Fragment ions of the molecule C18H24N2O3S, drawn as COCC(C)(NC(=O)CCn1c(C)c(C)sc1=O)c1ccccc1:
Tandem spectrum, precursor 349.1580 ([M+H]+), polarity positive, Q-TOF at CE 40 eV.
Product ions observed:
Dominant (over 30%): m/z 117.0703 [C9H9+], 130.0327 [C5H8NOS+], 149.0968 [C10H13O+], 184.0434 [C8H10NO2S+]
Intermediate (5 to 30%): m/z 91.0544, 114.0375 [C5H8NS+], 115.0546 [C9H7+], 142.0328 [C6H8NOS+]
Collision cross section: 181.8
